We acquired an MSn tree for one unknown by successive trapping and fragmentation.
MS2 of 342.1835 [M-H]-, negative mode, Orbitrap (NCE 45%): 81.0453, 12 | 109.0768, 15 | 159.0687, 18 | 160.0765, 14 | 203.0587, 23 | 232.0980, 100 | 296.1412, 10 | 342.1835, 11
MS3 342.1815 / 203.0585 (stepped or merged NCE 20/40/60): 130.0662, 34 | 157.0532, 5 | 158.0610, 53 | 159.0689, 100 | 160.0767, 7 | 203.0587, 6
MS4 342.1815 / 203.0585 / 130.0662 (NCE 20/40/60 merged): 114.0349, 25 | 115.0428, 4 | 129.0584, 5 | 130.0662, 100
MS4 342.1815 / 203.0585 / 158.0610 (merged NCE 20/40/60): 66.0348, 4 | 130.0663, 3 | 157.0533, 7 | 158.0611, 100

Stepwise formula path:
C19H24N3O3-, minus C8H15N2 gives C11H9NO3-, minus C2HO3 gives C9H8N-
C19H24N3O3-, minus C8H15N2 gives C11H9NO3-, minus CHO2 gives C10H8NO-
Which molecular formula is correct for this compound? C19H25N3O3
Which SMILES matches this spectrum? CCOC(=O)C1=C(C)NC2=C(C(=O)CCC2)C1c1cnn(CC)c1C
